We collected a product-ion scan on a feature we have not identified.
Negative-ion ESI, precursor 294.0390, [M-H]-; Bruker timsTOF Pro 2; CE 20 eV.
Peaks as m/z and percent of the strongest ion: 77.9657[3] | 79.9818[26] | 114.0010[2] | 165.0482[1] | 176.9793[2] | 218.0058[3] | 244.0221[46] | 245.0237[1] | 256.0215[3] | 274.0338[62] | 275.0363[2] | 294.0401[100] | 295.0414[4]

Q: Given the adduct [M-H]-, what is the neutral mass? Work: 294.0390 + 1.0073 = 295.0463 Da.
Accurate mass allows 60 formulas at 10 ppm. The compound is C9H14FN3O3S2 (+0.7 ppm, 4 rings plus double bonds).
Diagnostic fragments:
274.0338 C9H12N3O3S2-, loss of hydrogen fluoride (FH)
244.0221 C8H10N3O2S2-, loss of CH3FO
79.9818 H2NO2S-, loss of C9H11FN2OS
The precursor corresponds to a C9H14FN3O3S2 species with structure Cc1nc(N2CC(F)CC2CO)sc1S(N)(=O)=O.
